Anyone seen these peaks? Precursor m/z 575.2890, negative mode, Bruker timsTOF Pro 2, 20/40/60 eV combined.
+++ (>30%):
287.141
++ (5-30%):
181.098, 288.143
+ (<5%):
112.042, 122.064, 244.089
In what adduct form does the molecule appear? [2M-H]-. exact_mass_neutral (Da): 288.1474. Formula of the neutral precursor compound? C16H20N2O3. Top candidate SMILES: CC(C)c1cc(CNC(=O)CCc2ccc(O)cc2)on1.
